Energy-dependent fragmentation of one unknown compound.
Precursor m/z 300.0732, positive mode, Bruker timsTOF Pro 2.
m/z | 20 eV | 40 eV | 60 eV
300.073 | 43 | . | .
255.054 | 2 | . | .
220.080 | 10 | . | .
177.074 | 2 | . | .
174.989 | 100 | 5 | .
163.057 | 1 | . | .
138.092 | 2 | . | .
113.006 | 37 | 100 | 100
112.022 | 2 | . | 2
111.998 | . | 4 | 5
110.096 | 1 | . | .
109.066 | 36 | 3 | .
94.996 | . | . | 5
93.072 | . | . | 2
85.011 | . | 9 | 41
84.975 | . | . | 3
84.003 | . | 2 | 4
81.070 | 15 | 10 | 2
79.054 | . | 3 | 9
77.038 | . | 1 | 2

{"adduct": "[M+H]+", "formula": "C13H17NO3S2", "smiles": "S(C)(=O)(=O)c1ccc(CNC(=O)C2CC2C2CC2)s1"}
